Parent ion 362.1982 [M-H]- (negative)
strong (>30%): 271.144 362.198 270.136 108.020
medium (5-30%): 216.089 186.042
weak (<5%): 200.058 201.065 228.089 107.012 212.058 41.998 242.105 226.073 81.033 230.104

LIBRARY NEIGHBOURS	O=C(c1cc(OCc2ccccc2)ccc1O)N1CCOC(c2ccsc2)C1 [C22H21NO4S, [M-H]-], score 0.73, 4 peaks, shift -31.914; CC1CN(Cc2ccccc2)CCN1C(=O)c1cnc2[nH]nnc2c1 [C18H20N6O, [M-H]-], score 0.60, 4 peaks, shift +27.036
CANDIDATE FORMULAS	C21H25N5O (-1.2 ppm), C13H27ClFN9 (-2.0 ppm), C18H26FN5O2 (-4.3 ppm); 15 CHNOPSFCl formulas within 5 ppm
FORMULA	C21H25N5O
DIAGNOSTIC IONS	41.998 = cyanate
SMILES	Cn1cc(C(=O)Nc2cnn(Cc3ccccc3)c2)c(C2CCCCC2)n1
INSTRUMENT	Orbitrap ID-X, MSn scans merged into one pseudo-MS2
COLLISION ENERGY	stepped or merged NCE 20/40/45/60
